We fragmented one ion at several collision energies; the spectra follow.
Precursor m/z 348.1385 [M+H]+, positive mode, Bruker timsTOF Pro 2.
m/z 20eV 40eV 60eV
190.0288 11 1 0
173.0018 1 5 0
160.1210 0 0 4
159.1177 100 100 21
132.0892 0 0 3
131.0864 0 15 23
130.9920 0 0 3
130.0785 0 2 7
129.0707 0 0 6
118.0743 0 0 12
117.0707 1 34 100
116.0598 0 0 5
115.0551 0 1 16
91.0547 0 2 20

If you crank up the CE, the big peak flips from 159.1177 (C12H15+) to 117.0707 (C9H9+).
{"formula": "C17H21N3O3S", "smiles": "CC(NC(=O)CS(=O)(=O)c1ncc[nH]1)c1ccc2c(c1)CCCC2"}
